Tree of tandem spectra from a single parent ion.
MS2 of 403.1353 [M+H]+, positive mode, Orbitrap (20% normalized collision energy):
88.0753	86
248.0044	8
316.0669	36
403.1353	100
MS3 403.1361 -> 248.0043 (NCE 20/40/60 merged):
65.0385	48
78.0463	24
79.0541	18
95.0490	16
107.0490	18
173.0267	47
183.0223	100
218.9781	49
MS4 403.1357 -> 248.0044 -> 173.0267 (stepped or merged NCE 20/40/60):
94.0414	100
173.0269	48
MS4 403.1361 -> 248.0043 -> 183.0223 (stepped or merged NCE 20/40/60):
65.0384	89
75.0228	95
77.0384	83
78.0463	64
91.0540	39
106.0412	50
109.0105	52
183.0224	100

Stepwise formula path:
C17H27N2O5S2+ -(C9H17NO)-> C8H10NO4S2+
formula	C17H26N2O5S2
smiles	CC1(N2CCOCC2)CCN(S(=O)(=O)c2cccc(S(C)(=O)=O)c2)CC1
